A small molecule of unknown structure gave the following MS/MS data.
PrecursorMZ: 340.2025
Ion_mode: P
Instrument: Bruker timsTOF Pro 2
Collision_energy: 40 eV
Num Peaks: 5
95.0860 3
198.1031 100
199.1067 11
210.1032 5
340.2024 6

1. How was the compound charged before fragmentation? [M+H]+
2. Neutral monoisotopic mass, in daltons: 339.1947
3. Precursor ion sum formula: C20H26N3O2+
4. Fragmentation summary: 210.1032 C13H12N3+; 198.1031 C12H12N3+; 95.0860 C7H11+
5. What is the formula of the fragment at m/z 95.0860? C7H11+
6. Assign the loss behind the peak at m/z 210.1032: C7H14O2
7. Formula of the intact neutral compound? C20H25N3O2
8. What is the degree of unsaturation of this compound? 10
9. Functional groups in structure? alcohol, nitrile, benzene ring, pyridine
10. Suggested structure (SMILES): Cc1cc(C)c2ncc(C#N)c(NCC3(CCO)CCOCC3)c2c1
